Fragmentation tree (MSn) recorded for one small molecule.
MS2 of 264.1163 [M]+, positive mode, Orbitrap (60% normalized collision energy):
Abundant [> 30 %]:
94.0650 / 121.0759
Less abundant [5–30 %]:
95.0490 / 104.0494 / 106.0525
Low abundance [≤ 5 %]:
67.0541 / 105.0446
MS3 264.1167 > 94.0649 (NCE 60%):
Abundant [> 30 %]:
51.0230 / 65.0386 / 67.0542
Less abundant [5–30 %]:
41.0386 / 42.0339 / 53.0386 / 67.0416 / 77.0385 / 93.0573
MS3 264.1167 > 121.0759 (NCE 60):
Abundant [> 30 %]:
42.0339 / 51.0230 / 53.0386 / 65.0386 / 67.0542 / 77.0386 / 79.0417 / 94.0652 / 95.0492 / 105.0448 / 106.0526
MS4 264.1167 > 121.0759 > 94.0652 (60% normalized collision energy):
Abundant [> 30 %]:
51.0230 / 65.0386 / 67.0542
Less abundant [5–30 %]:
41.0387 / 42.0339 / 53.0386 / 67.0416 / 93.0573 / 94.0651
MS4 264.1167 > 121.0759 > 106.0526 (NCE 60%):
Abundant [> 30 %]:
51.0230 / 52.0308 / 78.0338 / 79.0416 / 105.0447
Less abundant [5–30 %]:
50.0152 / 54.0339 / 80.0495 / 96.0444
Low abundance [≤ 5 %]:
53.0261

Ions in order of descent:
C13H18N3OS+ -(C7H10N2OS)-> C6H8N+
C13H18N3OS+ -(C6H9NOS)-> C7H9N2+ -(CHN)-> C6H8N+
C13H18N3OS+ -(C6H9NOS)-> C7H9N2+ -(CH3)-> C6H6N2+
Q: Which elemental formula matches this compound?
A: C13H18N3OS+
Q: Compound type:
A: Organoheterocyclic compounds > Pyridines and derivatives > Aminopyridines and derivatives
Q: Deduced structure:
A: c1cc(C[n+]2csc(CCO)c2C)c(N)nc1C
